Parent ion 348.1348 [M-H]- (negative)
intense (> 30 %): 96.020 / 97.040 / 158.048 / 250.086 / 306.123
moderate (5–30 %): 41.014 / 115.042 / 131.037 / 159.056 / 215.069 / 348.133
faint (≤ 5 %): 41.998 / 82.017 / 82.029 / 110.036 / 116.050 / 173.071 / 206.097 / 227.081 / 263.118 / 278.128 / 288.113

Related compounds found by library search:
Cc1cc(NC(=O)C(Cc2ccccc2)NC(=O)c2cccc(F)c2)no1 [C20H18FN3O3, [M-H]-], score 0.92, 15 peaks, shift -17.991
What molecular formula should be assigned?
C20H19N3O3
Functional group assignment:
amide; benzene ring
Which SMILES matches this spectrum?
Cc1cc(NC(=O)C(Cc2ccccc2)NC(=O)c2ccccc2)no1
Which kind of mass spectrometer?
Orbitrap ID-X, MSn scans merged into one pseudo-MS2
Which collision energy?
NCE 15/20/40/60 merged
